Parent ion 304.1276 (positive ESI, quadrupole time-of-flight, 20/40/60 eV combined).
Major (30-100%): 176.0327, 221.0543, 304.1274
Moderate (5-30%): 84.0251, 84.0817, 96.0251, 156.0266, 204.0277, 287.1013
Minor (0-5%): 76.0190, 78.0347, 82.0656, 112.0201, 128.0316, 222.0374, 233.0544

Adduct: [M+H]+
Candidate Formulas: C14H20F2NO2P (+1.2 ppm), C9H18N7O3P (-1.8 ppm), C11H21F3NO3P (-2.6 ppm), C13H16F3N3O2 (+2.8 ppm), C12H21ClF3NO2 (-3.2 ppm); 32 CHNOPSFCl formulas within 10 ppm
Formula: C13H16F3N3O2
Fragments: 221.0543 C8H8F3N2O2+, 204.0277 C8H5F3NO2+, 176.0327 C7H5F3NO+
Diagnostic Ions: 84.0817 = tetrahydropyridinium (piperidine type)
Name: 1-[3-(2,2,2-trifluoroethoxy)pyridine-2-carbonyl]piperidin-4-amine
Smiles: NC1CCN(C(=O)c2ncccc2OCC(F)(F)F)CC1
